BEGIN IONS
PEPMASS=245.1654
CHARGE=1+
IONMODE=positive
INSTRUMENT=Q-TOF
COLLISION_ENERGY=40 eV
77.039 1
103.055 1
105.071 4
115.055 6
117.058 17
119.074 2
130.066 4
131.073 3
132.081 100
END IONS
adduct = [M+H]+
formula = C15H20N2O
smiles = O=C(CN1CCc2ccccc21)NC1CCCC1
